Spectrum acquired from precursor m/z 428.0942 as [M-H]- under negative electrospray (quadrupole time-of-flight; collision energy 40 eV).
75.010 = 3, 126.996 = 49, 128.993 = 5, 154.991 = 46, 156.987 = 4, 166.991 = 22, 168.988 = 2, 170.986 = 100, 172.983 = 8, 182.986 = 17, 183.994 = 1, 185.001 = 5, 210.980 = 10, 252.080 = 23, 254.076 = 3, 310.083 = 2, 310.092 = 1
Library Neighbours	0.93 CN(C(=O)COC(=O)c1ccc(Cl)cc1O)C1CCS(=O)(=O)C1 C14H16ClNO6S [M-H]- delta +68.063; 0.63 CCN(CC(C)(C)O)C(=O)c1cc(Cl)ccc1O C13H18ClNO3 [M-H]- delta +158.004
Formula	C19H24ClNO6S
Fragments	252.080 C13H15ClNO2-; 210.980 C9H4ClO4-; 185.001 C8H6ClO3-; 182.986 C8H4ClO3-; 170.986 C7H4ClO3-; 166.991 C8H4ClO2-; 154.991 C7H4ClO2-; 126.996 C6H4ClO-
Smiles	C1CC(N(C(=O)COC(=O)c2cc(Cl)ccc2O)C2CCCCC2)CS1(=O)=O
